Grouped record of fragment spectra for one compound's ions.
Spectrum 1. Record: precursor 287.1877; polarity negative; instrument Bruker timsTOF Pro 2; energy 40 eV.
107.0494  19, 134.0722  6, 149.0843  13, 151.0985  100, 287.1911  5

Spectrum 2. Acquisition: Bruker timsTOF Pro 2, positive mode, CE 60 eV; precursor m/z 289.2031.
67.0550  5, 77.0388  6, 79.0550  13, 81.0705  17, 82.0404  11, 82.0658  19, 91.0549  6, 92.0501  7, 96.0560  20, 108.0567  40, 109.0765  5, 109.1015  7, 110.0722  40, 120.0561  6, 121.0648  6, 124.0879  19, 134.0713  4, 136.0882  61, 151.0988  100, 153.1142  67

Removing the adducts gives 288.1950 from 287.1877 as [M-H]-; 288.1958 from 289.2031 as [M+H]+.
Formula: C16H24N4O
Fragments: from the [M+H]+ precursor, 153.1142 C7H13N4+, 151.0988 C7H11N4+, 136.0882 C7H10N3+, 110.0722 C5H8N3+, 108.0567 C5H6N3+
Smiles: O=C(C1CCC2CC2CC1)N1CCC(c2nnc[nH]2)CC1
